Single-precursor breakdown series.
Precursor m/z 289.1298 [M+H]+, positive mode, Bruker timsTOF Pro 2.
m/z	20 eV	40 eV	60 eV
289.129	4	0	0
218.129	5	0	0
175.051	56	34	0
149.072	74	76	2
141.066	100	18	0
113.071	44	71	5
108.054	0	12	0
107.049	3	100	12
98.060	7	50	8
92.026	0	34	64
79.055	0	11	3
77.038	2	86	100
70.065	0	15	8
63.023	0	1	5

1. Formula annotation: C14H16N4O3
2. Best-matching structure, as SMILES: COc1cccc(-c2noc(NC3CCN(C)C3=O)n2)c1
